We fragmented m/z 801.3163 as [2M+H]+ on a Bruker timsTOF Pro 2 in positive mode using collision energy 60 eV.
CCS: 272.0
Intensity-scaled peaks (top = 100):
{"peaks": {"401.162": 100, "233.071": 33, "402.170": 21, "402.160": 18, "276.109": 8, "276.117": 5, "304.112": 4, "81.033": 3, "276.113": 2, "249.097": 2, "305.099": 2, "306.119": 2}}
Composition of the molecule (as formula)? C23H20N4O3. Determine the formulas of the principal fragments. 401.162 C23H21N4O3+; 233.071 C15H9N2O+. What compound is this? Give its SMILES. C(=O)(CN(C)C(=O)c1cc(-c2cccnc2)nc2ccccc12)NCc1ccco1.
